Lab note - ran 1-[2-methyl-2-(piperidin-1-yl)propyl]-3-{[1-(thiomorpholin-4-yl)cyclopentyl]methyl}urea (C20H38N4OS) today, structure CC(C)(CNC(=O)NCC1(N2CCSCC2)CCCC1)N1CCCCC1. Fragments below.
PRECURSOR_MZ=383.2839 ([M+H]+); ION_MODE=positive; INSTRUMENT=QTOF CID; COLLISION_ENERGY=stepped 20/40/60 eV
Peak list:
30-100%: 183.1502 [C10H19N2O+]	383.2845 [C20H39N4OS+]
5-30%: 86.0975 [C5H12N+]	227.1220 [C11H19N2OS+]	104.0539 [C4H10NS+]	184.1163 [C10H18NS+]	201.1426 [C10H21N2S+]	140.1444 [C9H18N+]
CCS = 195.1
